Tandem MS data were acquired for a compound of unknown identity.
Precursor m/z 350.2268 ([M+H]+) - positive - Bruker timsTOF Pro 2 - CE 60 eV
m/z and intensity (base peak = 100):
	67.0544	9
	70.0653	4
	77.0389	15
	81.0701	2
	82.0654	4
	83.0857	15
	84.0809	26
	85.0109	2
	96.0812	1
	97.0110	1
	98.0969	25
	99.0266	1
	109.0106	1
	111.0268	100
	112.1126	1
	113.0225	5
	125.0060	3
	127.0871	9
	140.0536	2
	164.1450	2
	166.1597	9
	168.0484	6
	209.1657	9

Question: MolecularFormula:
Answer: C19H31N3OS
Question: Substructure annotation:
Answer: tertiary amine; urea; piperidine; thiophene
Question: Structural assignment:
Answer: CN(CCc1cccs1)C(=O)NC1CCN(CC2CCCC2)CC1
